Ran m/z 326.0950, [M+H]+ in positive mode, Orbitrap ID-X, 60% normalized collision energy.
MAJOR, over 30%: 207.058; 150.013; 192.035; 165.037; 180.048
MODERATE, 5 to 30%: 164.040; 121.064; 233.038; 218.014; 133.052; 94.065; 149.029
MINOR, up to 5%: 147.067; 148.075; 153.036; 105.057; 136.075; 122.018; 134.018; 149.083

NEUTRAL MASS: 325.0885
PRECURSOR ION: C17H16N3O2S+
FRAGMENTS: 233.038 C11H9N2O2S+; 218.014 C10H6N2O2S+; 207.058 C10H11N2OS+; 192.035 C9H8N2OS+; 164.040 C8H8N2S+
FORMULA: C17H15N3O2S
RDBE: 12
GROUPS: methoxy, urea, benzene ring, thiazole
SMILES: COc1ccc(-c2csc(NC(=O)Nc3ccccc3)n2)cc1
NAME: 1-(4-(4-methoxyphenyl)thiazol-2-yl)-3-phenylurea
